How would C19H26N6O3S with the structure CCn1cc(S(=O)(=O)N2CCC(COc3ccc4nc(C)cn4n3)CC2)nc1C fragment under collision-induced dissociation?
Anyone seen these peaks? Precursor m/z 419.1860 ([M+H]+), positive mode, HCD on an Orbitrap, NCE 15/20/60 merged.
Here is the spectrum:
56.049 23 C3H6N+
109.076 5 C6H9N2+
150.066 3 C7H8N3O+
191.048 43
270.127 100 C12H20N3O2S+
322.097 7
419.186 11 C19H27N6O3S+
